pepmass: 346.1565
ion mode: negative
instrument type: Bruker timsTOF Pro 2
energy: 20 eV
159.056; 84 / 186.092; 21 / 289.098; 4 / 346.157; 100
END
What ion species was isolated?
[M-H]-
Which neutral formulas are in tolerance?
C10H26FN5O5S (-0.3 ppm), C13H23ClFN7O (+0.3 ppm), C21H21N3O2 (+1.2 ppm), C16H22ClN7 (+3.6 ppm); 51 CHNOPSFCl formulas within 10 ppm
What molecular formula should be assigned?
C21H21N3O2
Best-matching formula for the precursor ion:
C21H20N3O2-
Any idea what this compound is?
N-cyclopropyl-2-[(1H-indol-6-yl)formamido]-3-phenylpropanamide
Output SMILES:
O=C(NC(Cc1ccccc1)C(=O)NC1CC1)c1ccc2cc[nH]c2c1
